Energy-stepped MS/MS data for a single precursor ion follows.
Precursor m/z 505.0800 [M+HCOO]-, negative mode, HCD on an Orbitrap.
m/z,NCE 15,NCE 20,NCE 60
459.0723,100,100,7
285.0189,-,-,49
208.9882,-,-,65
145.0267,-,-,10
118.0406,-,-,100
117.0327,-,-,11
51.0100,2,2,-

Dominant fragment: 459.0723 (C21H14F3N4O3S-) at low energy, 118.0406 (C6H4N3-) at high energy.
1. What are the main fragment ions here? 459.0723 C21H14F3N4O3S-; 118.0406 C6H4N3-; 117.0327 C6H3N3-
2. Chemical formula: C21H15F3N4O3S
3. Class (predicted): Benzene and substituted derivatives / Trifluoromethylbenzenes
4. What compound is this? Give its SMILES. O=C(NCc1ccc(S(=O)(=O)c2cccc(C(F)(F)F)c2)cc1)c1cnc2[nH]ncc2c1
